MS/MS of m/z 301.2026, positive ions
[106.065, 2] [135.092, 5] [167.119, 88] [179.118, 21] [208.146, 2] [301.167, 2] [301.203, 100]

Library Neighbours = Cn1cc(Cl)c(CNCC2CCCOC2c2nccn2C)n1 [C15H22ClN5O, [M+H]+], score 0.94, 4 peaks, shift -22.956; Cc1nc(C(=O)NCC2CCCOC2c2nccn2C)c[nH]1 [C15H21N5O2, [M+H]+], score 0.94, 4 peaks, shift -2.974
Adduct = [M+H]+
Formula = C17H24N4O
Fragments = 179.118 C10H15N2O+, 167.119 C9H15N2O+, 135.092 C8H11N2+
Smiles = C1(c2nccn2C)OCCCC1CNCCc1cccnc1
Instrument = Bruker timsTOF Pro 2
Collision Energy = 20 eV
Ccs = 168.9
